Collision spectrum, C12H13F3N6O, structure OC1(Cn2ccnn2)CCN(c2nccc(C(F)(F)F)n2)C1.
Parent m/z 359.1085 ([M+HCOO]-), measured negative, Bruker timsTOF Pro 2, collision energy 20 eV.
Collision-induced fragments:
359.112 <0.28>
313.104 <0.66> = C12H12F3N6O-
285.070 <0.02>
230.055 <1.00> = C9H7F3N3O-
68.025 <0.03> = C2H2N3-
Ion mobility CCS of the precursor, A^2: 178.2
